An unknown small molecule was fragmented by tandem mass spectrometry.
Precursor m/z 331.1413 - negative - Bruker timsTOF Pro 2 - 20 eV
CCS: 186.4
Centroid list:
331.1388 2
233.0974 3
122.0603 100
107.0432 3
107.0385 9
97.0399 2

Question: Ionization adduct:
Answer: [M-H]-
Question: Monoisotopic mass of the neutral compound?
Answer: 332.1485
Question: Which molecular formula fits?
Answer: C16H20N4O4
Question: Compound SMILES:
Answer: N(C(=O)Cc1ccnc(OC)c1)C1COCC1Oc1cnn(C)c1
